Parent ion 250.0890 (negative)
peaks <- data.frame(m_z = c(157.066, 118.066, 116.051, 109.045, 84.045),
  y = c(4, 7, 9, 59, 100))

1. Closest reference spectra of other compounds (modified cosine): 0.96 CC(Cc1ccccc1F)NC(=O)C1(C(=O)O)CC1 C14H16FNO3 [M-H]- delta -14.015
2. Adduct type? [M-H]-
3. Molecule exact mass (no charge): 251.0958
4. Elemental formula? C13H14FNO3
5. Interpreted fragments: 118.066 C8H8N-; 109.045 C7H6F-; 84.045 C4H6NO-
6. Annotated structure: c1cccc(CCNC(=O)C2(C(=O)O)CC2)c1F
7. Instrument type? Bruker timsTOF Pro 2
8. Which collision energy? 40 eV
9. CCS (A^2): 159.4
